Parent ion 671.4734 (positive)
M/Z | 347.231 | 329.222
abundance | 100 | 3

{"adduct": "[2M+Na]+", "formula": "C18H32N2O3", "fragments": "347.231 C18H32N2NaO3+", "instrument": "Bruker timsTOF Pro 2", "collision_energy": "60 eV", "ccs": "258.1"}
